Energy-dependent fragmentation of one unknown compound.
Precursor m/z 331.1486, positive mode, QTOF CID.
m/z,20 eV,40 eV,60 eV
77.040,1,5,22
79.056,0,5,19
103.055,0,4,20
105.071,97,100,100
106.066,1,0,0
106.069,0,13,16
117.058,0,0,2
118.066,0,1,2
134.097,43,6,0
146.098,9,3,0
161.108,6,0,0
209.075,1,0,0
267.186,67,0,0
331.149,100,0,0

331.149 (C18H23N2O2S+) dominates at low energy and 105.071 (C8H9+) at high energy.
Question: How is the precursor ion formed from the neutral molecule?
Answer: [M+H]+
Question: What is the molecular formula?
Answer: C18H22N2O2S
Question: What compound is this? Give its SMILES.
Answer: c1cccc(C2(CNS(=O)(=O)Cc3ccccc3C)CCC2)n1
